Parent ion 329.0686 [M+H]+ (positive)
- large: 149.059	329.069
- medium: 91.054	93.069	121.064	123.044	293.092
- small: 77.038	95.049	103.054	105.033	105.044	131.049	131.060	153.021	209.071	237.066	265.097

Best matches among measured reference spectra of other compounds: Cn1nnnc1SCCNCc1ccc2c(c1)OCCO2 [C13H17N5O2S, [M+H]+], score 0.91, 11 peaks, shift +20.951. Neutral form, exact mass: 328.0615. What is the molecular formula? C17H13ClN2O3. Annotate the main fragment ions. 149.059 C9H9O2+, 123.044 C7H7O2+, 121.064 C8H9O+. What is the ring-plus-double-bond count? 12. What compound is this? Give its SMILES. O1CCOc2cc(C(=O)Cn3c(Cl)nc4ccccc43)ccc21. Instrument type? Orbitrap ID-X. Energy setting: merged NCE 20/45/60.
